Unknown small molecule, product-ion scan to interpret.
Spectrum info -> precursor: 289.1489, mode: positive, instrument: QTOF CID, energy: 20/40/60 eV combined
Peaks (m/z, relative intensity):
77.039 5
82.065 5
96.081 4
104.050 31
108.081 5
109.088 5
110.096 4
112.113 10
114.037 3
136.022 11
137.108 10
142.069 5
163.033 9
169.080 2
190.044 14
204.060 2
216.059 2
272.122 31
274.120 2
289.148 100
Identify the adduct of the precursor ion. [M+H]+. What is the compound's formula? C15H20N4S. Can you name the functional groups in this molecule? primary amine, aniline nitrogen, benzene ring, piperidine. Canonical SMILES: NCCC1CCN(c2nc(-c3ccccc3)ns2)CC1.
